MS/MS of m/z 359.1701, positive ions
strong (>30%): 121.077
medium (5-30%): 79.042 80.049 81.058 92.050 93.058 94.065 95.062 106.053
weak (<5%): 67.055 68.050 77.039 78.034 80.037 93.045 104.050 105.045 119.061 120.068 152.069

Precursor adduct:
[M+H]+
Elemental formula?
C16H21F3N4O2
Compound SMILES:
CC(=O)NC1CCC(C(F)(F)F)N(C(=O)c2cc(N(C)C)ccn2)C1
Instrument:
Bruker timsTOF Pro 2
Collision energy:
60 eV
Collision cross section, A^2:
177.8
